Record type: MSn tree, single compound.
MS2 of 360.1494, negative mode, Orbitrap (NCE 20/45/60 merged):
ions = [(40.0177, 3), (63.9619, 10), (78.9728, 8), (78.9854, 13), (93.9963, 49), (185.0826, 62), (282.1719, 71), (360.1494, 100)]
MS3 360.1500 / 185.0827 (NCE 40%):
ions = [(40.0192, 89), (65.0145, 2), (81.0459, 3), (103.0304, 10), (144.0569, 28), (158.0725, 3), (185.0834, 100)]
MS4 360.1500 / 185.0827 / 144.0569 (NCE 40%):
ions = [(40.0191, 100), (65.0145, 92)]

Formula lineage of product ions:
C17H22N5O2S-, minus C7H13NO2S gives C10H9N4-, minus C2H3N gives C8H6N3-
- Ion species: [M-H]-
- MolecularFormula: C17H23N5O2S
- Please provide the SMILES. Cc1nc(NC2CCCC2CNS(C)(=O)=O)cc(-c2ccccn2)n1
